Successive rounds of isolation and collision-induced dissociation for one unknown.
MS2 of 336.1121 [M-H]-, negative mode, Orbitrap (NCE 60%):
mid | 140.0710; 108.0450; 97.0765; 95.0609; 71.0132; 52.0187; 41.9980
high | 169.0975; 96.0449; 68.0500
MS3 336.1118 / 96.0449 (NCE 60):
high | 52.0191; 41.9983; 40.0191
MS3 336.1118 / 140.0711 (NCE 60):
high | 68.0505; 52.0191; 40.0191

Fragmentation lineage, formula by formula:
C16H19ClN3O3-, minus C11H13ClN2O2 gives C5H6NO-
C16H19ClN3O3-, minus C9H9ClN2O gives C7H10NO2-
Q: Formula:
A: C16H20ClN3O3
Q: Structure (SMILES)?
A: CC1OC2(CCN(C(=O)NCc3ccccc3Cl)CC2)NC1=O
